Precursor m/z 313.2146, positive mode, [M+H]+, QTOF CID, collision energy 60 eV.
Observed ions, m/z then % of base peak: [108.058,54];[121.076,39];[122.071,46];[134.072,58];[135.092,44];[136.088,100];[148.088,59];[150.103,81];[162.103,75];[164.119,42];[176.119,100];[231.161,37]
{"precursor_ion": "C17H25N6+", "formula": "C17H24N6", "rdbe": "9", "smiles": "CC(C)c1nccc(N2CCC(c3nncn3C3CC3)CC2)n1"}
